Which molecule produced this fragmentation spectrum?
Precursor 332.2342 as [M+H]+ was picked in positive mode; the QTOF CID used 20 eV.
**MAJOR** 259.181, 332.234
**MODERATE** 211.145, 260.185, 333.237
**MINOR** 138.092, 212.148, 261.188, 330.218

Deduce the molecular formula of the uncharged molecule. C19H29N3O2
Which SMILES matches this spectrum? Cc1ccc(CNC(=O)C2CCN(C(C)C(=O)N(C)C)CC2)cc1
